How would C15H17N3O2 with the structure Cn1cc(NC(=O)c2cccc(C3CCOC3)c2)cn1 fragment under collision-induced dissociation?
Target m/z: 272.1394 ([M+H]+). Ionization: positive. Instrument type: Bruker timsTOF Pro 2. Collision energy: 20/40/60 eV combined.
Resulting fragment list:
91.055 34 C7H7+
96.056 7 C4H6N3+
103.055 3 C8H7+
107.050 3 C7H7O+
115.055 10 C9H7+
117.070 4 C9H9+
119.050 19 C8H7O+
124.051 5 C5H6N3O+
127.055 5 C10H7+
128.063 14 C10H8+
129.070 10 C10H9+
131.086 13 C10H11+
132.057 3
145.066 8 C10H9O+
147.082 5 C10H11O+
157.066 16 C11H9O+
175.077 49 C11H11O2+
242.130 23 C14H16N3O+
254.129 8 C15H16N3O+
272.140 100 C15H18N3O2+
